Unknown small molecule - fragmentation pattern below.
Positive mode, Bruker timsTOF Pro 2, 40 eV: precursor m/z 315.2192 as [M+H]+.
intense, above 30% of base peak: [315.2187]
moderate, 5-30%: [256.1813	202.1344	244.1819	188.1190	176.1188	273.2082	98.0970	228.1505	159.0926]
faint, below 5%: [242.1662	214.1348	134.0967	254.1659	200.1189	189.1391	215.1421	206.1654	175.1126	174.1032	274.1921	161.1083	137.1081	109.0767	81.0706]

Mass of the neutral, [M+H]+ basis: 315.2192 - 1.0073 = 314.2119 Da
There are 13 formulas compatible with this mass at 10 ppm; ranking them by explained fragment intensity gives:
C18H26N4O +4.0 ppm, 94%
C11H23FN10 +8.9 ppm, 69%
C8H24F2N10O +5.3 ppm, 62%
C13H26F4N4 +8.2 ppm, 29%
The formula C18H26N4O best accounts for the observed fragments, at +4.0 ppm and RDBE 8.
Product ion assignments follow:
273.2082 C16H25N4+, loss of ketene (C2H2O)
256.1813 C16H22N3+, loss of C2H5NO
244.1819 C15H22N3+, loss of C3H5NO
202.1344 C12H16N3+, loss of C6H11NO
188.1190 C11H14N3+, loss of C7H13NO
176.1188 C10H14N3+, loss of C8H13NO
98.0970 C6H12N+, loss of C12H15N3O
The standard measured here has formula C18H26N4O and structure CC(=O)NCC1CCCN(c2nc(C3CC3)nc3c2CCC3)C1.
